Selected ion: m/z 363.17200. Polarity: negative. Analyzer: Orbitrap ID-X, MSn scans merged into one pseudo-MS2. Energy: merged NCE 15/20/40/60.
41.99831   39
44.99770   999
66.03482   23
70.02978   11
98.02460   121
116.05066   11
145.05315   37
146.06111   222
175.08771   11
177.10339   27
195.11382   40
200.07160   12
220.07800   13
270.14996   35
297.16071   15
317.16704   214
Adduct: [M+HCOO]-
Neutral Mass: 318.1744
Formula: C18H23FN2O2
Diagnostic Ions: 41.99831 = cyanate
Rdbe: 8
Smiles: Cc1cccc(F)c1CNC(=O)C1CC(=O)N(C2CCCC2)C1
